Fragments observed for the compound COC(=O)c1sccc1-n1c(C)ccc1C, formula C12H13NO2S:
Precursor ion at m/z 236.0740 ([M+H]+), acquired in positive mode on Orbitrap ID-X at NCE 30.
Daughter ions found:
Strong, > 30 %: 204.0479	176.0531
Medium, 5–30 %: 189.0245
Weak, ≤ 5 %: 236.0740	186.0376
